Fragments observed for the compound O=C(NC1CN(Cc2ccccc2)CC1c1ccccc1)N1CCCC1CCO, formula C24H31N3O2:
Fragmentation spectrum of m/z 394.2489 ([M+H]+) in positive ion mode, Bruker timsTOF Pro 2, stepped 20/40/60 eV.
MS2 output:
HIGH: 91.055 [C7H7+], 116.108 [C6H14NO+], 279.150 [C18H19N2O+], 394.250 [C24H32N3O2+]. MID: 114.056 [C5H8NO2+].
